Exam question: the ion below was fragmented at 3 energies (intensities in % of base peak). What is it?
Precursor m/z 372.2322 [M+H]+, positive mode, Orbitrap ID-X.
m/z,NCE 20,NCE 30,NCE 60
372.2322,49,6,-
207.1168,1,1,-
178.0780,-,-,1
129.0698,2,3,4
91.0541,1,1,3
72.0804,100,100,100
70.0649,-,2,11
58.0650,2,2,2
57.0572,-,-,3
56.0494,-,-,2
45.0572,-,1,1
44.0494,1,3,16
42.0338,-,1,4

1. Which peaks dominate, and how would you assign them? 72.0804 C4H10N+, 70.0649 C4H8N+, 44.0494 C2H6N+
2. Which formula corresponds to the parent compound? C26H29NO
3. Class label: Stilbenes
4. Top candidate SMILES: CCC(=C(c1ccccc1)c1ccc(OCCN(C)C)cc1)c1ccccc1
5. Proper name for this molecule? tamoxifen
6. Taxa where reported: Streptomyces nigra, Aspergillus sclerotiorum
